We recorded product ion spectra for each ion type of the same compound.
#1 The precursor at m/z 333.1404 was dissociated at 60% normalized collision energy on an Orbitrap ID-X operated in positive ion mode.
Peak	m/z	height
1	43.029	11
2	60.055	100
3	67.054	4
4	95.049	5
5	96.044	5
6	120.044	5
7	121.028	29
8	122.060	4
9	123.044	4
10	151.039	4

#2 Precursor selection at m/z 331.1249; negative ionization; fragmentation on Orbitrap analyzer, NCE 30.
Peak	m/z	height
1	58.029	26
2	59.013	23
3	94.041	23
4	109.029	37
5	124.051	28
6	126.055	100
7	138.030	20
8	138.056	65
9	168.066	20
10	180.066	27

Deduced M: 332.1331 from 333.1404 as [M+H]+; 332.1322 from 331.1249 as [M-H]-.
What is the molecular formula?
C12H20N4O7
What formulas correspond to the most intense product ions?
from the [M-H]- precursor, 180.066 C9H10NO3-, 138.056 C7H8NO2-, 126.055 C6H8NO2-, 124.051 C5H6N3O-, 109.029 C6H5O2-
Which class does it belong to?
Carboxylic acids and derivatives / Carboxylic acid derivatives
Name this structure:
Zanamivir
Identify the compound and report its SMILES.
CC(=O)NC1C(N=C(N)N)C=C(C(=O)O)OC1C(O)C(O)CO
